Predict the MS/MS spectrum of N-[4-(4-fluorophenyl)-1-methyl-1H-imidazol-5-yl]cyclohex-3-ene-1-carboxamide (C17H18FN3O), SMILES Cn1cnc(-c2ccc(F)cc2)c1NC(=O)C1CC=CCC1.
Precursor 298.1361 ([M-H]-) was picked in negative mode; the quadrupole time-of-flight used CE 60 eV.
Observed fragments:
[202.0418,100]; [176.0637,57]; [175.0556,28]; [201.0351,14]; [134.0391,12];
[226.0764,5]; [67.0302,4]; [159.0349,4]; [135.0577,4]; [134.0731,3];
[190.0772,3]; [132.0327,3]
CCS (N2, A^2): 171.1
